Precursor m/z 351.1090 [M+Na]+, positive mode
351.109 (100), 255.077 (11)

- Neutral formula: C13H20N4O4S
- Formula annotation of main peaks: 255.077 C9H16N2NaO3S+
- How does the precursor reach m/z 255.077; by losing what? C4H4N2O
- Identify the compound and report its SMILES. c1ccc(OC2CCCN(C(=O)CN(C)S(C)(=O)=O)C2)nn1
- Instrument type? Orbitrap ID-X
- Which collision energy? NCE 20
